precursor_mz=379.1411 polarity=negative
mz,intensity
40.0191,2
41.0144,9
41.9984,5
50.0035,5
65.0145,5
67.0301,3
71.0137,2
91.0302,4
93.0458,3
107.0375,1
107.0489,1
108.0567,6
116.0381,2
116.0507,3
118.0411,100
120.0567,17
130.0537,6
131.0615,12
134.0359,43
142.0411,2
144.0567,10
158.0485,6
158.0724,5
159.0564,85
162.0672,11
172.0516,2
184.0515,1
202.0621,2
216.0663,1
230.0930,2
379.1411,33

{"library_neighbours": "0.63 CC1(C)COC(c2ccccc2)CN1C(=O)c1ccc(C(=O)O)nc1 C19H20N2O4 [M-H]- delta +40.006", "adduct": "[M-H]-", "formula": "C20H20N4O4", "groups": "amide; lactam; methoxy; benzene ring; pyridine", "smiles": "COc1ccccc1N1CC(C(=O)N2CCC(=O)Nc3ccncc32)CC1=O", "instrument": "Orbitrap ID-X, MSn scans merged into one pseudo-MS2", "collision_energy": "merged NCE 20/40/45/60"}
